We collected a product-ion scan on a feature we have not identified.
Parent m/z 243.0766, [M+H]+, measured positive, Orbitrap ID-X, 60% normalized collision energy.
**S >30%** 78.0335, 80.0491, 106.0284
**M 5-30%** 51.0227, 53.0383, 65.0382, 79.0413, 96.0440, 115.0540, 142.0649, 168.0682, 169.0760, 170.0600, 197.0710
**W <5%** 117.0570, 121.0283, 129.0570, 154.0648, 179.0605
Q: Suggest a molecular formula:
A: C13H10N2O3
Q: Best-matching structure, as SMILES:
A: c1ccc(C(=O)Nc2cccc(C(=O)O)c2)cn1
